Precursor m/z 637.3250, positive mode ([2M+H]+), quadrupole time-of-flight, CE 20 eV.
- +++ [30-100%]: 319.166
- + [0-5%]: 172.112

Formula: C17H22N2O4. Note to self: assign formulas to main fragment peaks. 319.166 C17H23N2O4+. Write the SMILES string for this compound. Cc1ccc(CC(=O)N2CCC(CN3CCOC3=O)C2)cc1O.
